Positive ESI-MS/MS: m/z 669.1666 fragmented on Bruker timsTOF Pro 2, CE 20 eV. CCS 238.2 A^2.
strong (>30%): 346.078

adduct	[2M+Na]+
neutral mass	323.0882
formula	C15H12F3N3O2
